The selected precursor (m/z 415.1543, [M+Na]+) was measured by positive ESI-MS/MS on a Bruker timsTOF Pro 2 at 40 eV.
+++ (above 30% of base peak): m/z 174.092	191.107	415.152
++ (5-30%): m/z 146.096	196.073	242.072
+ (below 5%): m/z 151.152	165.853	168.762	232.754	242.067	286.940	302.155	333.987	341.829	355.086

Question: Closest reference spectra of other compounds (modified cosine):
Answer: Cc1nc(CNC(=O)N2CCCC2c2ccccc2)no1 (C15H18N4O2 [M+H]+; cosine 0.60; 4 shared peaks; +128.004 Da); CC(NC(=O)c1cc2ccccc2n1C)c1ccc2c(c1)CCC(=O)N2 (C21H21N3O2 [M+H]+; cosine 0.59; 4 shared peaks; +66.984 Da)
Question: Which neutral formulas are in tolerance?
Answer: C22H21FN4O2 (+0.6 ppm), C17H24N6O3S (+5.1 ppm), C11H27ClF2N8OS (-8.8 ppm), C27H21FN2 (-9.7 ppm); 117 CHNOPSFCl formulas within 10 ppm
Question: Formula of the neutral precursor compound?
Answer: C22H21FN4O2
Question: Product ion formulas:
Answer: 242.067 C14H9N3Na+, 196.073 C11H11NNaO+, 174.092 C11H12NO+, 146.096 C10H12N+
Question: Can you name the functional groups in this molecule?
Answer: amide; lactam; benzene ring; pyrazole; aryl fluoride
Question: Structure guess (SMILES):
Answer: c1(F)ccc(-n2nc(C(=O)NC(C)c3ccc4c(c3)CCC(=O)N4)cc2C)cc1
